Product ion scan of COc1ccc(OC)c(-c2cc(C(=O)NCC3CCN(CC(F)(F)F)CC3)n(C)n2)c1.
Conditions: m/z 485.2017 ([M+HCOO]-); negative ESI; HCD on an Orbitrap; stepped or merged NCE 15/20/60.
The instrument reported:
44.9977 70
54.0343 68 C3H4N-
439.1963 100 C21H26F3N4O3-
